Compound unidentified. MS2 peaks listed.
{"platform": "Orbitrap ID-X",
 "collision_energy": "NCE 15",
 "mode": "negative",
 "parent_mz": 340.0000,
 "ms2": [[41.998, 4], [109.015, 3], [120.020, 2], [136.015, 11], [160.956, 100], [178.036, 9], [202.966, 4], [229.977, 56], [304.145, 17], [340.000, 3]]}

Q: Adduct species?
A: [M-H]-
Q: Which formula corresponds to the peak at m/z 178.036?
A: C6H4N5O2-
Q: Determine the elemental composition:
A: C12H9Cl2N5O3
Q: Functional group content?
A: benzene ring, aryl chloride
Q: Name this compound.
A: 4-{5-[1-(2,4-dichlorophenoxy)ethyl]-1,2,4-oxadiazol-3-yl}-1,2,5-oxadiazol-3-amine
Q: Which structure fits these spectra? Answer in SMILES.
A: c1c(Cl)ccc(OC(C)c2nc(-c3nonc3N)no2)c1Cl
